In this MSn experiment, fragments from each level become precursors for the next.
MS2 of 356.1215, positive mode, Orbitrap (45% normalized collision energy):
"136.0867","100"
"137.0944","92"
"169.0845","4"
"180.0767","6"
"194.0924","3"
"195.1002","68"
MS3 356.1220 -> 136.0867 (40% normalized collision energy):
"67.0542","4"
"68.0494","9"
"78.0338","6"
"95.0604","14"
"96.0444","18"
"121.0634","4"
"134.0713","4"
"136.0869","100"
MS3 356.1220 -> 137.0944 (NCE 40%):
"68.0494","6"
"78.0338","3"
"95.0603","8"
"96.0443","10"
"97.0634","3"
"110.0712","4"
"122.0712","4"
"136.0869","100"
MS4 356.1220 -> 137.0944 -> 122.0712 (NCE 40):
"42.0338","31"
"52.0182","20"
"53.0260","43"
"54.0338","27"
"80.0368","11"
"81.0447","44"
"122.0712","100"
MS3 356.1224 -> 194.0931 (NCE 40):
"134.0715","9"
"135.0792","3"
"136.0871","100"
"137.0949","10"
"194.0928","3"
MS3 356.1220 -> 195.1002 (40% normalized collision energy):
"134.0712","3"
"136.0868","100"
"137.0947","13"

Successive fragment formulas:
C16H17F3N3O3+ -(C9H7F3O3)-> C7H10N3+
C16H17F3N3O3+ -(C9H6F3O3)-> C7H11N3+ -(CH3)-> C6H8N3+
C16H17F3N3O3+ -(C7H4F3O)-> C9H13N3O2+
Question: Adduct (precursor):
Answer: [M+H]+
Question: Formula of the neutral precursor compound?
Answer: C16H16F3N3O3
Question: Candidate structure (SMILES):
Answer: COC(=O)C1CCc2nnc(COc3cccc(C(F)(F)F)c3)n2C1
